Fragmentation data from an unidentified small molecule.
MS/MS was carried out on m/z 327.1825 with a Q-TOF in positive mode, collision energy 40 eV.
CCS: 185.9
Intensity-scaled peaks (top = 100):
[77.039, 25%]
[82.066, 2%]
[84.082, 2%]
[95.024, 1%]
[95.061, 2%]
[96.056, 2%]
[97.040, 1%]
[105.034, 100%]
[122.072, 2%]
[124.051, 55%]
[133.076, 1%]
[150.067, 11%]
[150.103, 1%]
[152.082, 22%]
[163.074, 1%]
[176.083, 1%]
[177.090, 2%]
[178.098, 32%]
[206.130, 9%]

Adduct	[M+H]+
Formula	C18H22N4O2
Smiles	CCOc1cncc(N2CCC(NC(=O)c3ccccc3)CC2)n1
